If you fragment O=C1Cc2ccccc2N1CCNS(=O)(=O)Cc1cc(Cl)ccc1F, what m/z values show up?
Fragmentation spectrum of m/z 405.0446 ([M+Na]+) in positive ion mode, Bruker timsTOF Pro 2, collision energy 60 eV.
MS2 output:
- Intense (30-100%): 143.0064
- Moderate (5-30%): 118.0411,160.0848,183.0577,257.1171
CCS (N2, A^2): 192.0
